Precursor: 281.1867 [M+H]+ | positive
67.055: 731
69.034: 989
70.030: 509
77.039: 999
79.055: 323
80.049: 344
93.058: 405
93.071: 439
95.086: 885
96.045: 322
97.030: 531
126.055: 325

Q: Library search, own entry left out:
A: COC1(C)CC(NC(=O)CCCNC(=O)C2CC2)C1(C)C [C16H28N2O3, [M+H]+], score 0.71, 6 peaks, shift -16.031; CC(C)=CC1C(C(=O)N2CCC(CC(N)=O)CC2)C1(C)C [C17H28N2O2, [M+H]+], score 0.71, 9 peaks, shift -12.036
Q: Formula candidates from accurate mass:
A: C15H24N2O3 (+2.6 ppm), C10H25ClN6O (+5.7 ppm), C15H24F4 (-7.1 ppm), C8H21FN8O2 (+8.1 ppm); 13 CHNOPSFCl formulas within 10 ppm
Q: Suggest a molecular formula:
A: C15H24N2O3
Q: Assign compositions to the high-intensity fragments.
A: 97.030 C5H5O2+, 95.086 C7H11+, 93.071 C7H9+, 93.058 C6H7N+, 77.039 C6H5+, 70.030 C3H4NO+, 69.034 C4H5O+, 67.055 C5H7+
Q: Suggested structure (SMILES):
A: CNC(=O)C1(C(=O)N2CCOCC(C3CCC3)C2)CC1
Q: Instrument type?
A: Bruker timsTOF Pro 2
Q: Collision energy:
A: 60 eV
Q: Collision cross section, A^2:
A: 166.9
